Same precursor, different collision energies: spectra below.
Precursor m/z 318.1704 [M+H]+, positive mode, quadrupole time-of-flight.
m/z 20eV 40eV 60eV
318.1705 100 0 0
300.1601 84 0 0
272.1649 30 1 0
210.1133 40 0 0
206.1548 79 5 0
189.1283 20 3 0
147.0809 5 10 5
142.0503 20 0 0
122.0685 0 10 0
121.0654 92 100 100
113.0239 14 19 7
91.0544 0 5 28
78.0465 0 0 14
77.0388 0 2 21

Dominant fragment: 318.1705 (C18H24NO4+) at low energy, 121.0654 (C8H9O+) at high energy.
1. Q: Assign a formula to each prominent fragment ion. 300.1601 C18H22NO3+, 272.1649 C17H22NO2+, 210.1133 C11H16NO3+, 206.1548 C13H20NO+, 189.1283 C13H17O+, 142.0503 C6H8NO3+, 121.0654 C8H9O+, 113.0239 C5H5O3+
2. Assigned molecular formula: C18H23NO4
3. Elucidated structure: COc1ccc(CC2CCCCN2C(=O)C2CC2C(=O)O)cc1
